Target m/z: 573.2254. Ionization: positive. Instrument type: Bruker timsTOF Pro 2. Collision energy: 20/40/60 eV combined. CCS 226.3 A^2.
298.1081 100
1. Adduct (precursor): [2M+Na]+
2. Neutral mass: 275.1182
3. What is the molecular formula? C13H14FN5O
